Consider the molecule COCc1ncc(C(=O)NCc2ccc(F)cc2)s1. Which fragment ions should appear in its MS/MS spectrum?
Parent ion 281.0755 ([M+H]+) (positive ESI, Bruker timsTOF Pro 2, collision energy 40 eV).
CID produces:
dominant, >30%: 124.056 [C7H7FN+]; 109.045 [C7H6F+]; 98.006 [C4H4NS+] | intermediate, 5-30%: 97.045 [C6H6F+] | minor, <5%: 192.028; 126.001; 70.996
CCS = 168.7
